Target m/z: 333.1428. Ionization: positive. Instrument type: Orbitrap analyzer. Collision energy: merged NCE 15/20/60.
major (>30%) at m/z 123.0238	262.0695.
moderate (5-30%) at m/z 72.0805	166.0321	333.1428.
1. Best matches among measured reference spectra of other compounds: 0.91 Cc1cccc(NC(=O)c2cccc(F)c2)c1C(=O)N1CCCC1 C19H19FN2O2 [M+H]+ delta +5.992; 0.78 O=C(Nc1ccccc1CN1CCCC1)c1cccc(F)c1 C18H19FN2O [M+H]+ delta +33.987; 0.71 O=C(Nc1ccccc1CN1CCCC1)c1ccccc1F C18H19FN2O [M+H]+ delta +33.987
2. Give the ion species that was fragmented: [M+H]+
3. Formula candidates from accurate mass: C18H21FN2OS (-1.0 ppm), C11H25ClN2O7 (+1.5 ppm), C12H21ClN6O3 (-2.5 ppm), C20H25ClS (-3.1 ppm), C10H20ClF3N6O (+4.8 ppm); 28 CHNOPSFCl formulas within 5 ppm
4. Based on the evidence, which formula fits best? C18H21FN2OS
5. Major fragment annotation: 262.0695 C14H13FNOS+, 166.0321 C8H8NOS+, 123.0238 C7H4FO+, 72.0805 C4H10N+
6. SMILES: C(=O)(Nc1sc(C)c(C)c1CN1CCCC1)c1ccccc1F
